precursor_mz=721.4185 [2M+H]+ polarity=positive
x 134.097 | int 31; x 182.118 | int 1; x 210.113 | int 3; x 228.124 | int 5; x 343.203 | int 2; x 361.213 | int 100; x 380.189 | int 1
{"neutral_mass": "360.2049", "formula": "C20H28N2O4", "fragments": "361.213 C20H29N2O4+; 228.124 C11H18NO4+; 210.113 C11H16NO3+; 134.097 C9H12N+", "smiles": "C(NC(=O)C1CCC(=O)N(c2ccc(C)c(C)c2)C1)C(CCC)C(=O)O", "instrument": "Bruker timsTOF Pro 2", "collision_energy": "stepped 20/40/60 eV", "ccs": "269.2"}
